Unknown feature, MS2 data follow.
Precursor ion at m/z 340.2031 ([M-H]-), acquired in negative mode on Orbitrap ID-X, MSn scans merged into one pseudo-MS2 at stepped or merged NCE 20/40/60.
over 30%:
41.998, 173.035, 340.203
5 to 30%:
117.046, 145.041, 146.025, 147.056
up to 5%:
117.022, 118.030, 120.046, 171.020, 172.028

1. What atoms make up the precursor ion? C20H26N3O2-
2. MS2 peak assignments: 173.035 C9H5N2O2-; 147.056 C8H7N2O-; 146.025 C8H4NO2-; 145.041 C8H5N2O-; 120.046 C7H6NO-; 118.030 C7H4NO-; 117.046 C7H5N2-; 41.998 CNO-
3. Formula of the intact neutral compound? C20H27N3O2
4. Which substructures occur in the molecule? lactam; urea; benzene ring
5. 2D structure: c1ccc2c(c1NC(=O)N1CCCC3(CCCCC3)CC1)CNC2=O
